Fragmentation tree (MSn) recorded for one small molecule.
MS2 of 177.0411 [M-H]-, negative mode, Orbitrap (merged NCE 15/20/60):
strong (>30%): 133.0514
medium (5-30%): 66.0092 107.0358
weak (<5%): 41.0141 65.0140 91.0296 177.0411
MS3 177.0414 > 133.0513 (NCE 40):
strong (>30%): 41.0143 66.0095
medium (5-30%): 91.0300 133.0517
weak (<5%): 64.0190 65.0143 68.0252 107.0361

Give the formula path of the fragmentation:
C7H5N4O2- -(CO2)-> C6H5N4-
1. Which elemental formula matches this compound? C7H6N4O2
2. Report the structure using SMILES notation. O=C(O)c1cn2ncnc2nc1C
